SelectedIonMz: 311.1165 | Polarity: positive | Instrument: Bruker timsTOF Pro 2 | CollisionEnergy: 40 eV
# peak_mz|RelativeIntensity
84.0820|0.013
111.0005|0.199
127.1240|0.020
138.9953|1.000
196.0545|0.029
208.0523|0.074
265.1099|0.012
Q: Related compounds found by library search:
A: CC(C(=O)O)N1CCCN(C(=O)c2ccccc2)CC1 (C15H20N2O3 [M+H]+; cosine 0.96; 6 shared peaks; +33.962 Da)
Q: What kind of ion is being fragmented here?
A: [M+H]+
Q: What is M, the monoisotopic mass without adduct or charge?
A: 310.1084
Q: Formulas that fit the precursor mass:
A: C11H20F2N4S2 (-1.7 ppm), C8H18F4N4O2S (+1.8 ppm), C15H19ClN2O3 (+2.6 ppm), C13H24ClO4P (-2.7 ppm), C9H20ClN6O2P (+5.9 ppm); 46 CHNOPSFCl formulas within 10 ppm
Q: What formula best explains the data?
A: C15H19ClN2O3
Q: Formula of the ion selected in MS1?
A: C15H20ClN2O3+
Q: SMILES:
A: CC(C(=O)O)N1CCCN(C(=O)c2ccc(Cl)cc2)CC1
